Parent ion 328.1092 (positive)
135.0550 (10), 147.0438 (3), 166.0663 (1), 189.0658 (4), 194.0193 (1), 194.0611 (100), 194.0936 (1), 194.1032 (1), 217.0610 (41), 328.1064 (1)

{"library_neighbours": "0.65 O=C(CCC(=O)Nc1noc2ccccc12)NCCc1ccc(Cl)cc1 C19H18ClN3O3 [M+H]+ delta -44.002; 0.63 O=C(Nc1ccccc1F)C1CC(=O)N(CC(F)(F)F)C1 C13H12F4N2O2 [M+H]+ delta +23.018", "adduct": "[M+H]+", "neutral_mass": "327.1019", "candidate_formulas": "C17H14FN3O3 (0.0 ppm), C14H19Cl2N5 (+0.5 ppm), C9H18FN5O5S (+2.0 ppm), C12H14F5N3O2 (+4.0 ppm); 31 CHNOPSFCl formulas within 5 ppm", "formula": "C17H14FN3O3", "groups": "amide; benzene ring; aryl fluoride", "smiles": "c12ccccc1onc2NC(=O)CCC(=O)Nc1ccc(F)cc1", "instrument": "Orbitrap ID-X", "collision_energy": "NCE 20"}
